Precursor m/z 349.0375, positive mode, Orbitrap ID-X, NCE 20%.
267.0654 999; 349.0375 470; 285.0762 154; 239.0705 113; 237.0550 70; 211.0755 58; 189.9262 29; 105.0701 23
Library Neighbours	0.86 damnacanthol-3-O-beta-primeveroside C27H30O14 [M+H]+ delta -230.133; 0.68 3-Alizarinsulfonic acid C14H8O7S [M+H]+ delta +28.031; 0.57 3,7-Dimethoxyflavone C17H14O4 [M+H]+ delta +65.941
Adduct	[M+H]+
Neutral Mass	348.0304
Candidate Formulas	C16H12O7S (-0.4 ppm), C10H10F5N2O4P (+1.1 ppm), C12H15Cl2N4O2P (-2.1 ppm), C15H10F2N4S2 (-3.7 ppm); 66 CHNOPSFCl formulas within 5 ppm
Formula	C16H12O7S
Smiles	c1cc(OC)c(S(=O)(=O)O)cc1-c1coc2cc(O)ccc2c1=O
